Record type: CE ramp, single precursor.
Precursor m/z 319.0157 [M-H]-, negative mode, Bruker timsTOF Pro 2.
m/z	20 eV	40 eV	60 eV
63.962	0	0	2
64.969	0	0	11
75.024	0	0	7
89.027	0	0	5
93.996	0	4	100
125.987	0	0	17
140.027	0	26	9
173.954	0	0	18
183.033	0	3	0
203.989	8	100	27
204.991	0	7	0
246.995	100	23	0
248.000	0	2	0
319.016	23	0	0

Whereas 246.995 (C8H8ClN2O3S-) is the most intense fragment under gentle conditions, 93.996 (CH4NO2S-) prevails under harsh ones.
{"fragments": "246.995 C8H8ClN2O3S-; 203.989 C7H7ClNO2S-; 173.954 C6H3ClO2S-; 93.996 CH4NO2S-; 64.969 HO2S-", "formula": "C11H13ClN2O5S", "smiles": "O=S(=O)(c1cc(Cl)cc(C(N)=O)c1)N(C)CCC(=O)O"}
